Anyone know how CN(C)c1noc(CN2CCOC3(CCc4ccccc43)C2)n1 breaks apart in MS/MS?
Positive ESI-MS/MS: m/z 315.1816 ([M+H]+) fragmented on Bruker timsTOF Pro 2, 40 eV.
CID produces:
**big peaks (>30%)** 129.0707 [C10H9+]
**mid-size peaks (5-30%)** 74.0603 [C3H8NO+]; 127.0550 [C10H7+]; 128.0628 [C10H8+]; 158.0972 [C11H12N+]; 202.1235 [C13H16NO+]
**small peaks (<5%)** 117.0707 [C9H9+]; 131.0864 [C10H11+]; 156.0814 [C11H10N+]; 157.0902 [C11H11N+]; 184.1123 [C13H14N+]; 189.1155 [C10H13N4+]
CCS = 175.1
